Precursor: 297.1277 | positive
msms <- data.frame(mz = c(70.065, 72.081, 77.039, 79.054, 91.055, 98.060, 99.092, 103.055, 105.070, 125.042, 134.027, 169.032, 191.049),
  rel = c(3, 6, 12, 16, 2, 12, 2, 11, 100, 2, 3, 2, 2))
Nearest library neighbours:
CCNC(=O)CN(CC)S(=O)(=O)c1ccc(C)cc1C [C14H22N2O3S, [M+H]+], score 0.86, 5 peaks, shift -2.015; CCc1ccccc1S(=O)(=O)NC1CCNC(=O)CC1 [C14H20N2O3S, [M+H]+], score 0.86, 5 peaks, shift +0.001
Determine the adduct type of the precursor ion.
[M+H]+
Candidate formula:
C14H20N2O3S
Precursor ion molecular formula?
C14H21N2O3S+
Identify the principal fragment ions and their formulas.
105.070 C8H9+; 103.055 C8H7+; 98.060 C5H8NO+; 77.039 C6H5+; 72.081 C4H10N+
Which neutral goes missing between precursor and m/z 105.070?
C6H12N2O3S
SMILES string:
Cc1ccc(C)c(S(=O)(=O)NCC(=O)N2CCCC2)c1
Instrument:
Bruker timsTOF Pro 2
CE:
40 eV
Collision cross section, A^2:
169.2
